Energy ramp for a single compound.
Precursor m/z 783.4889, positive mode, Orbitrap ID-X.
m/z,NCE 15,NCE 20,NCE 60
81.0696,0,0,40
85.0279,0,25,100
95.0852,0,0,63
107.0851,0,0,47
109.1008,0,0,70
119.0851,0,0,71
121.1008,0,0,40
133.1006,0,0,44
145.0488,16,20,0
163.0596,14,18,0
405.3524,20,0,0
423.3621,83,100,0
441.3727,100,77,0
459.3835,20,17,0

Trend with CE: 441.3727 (C30H49O2+) dominant early, 85.0279 (C4H5O2+) dominant late.
Precursor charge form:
[M+H-H2O]+
Assign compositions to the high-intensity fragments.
459.3835 C30H51O3+; 441.3727 C30H49O2+; 423.3621 C30H47O+; 405.3524 C30H45+; 163.0596 C6H11O5+; 145.0488 C6H9O4+; 133.1006 C10H13+; 121.1008 C9H13+
What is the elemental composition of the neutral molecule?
C42H72O14
Assign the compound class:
Steroids and steroid derivatives / Steroidal glycosides
Compound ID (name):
Mogroside II-A2
Candidate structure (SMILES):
CC(CCC(O)C(C)(C)O)C1CCC2(C)C3CC=C4C(CCC(OC5OC(COC6OC(CO)C(O)C(O)C6O)C(O)C(O)C5O)C4(C)C)C3(C)C(O)CC12C
